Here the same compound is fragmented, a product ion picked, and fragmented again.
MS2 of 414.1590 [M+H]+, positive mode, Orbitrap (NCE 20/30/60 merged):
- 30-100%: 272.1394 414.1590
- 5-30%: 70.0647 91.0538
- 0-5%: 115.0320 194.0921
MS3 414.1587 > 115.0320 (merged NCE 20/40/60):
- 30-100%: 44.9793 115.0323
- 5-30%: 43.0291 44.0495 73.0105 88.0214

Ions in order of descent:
C20H24N5O3S+ -(C16H17N3O3)-> C4H7N2S+
FORMULA: C20H23N5O3S
SMILES: Cc1csc(NC(=O)CN2CCC3(CC2)NC(=O)N(Cc2ccccc2)C3=O)n1
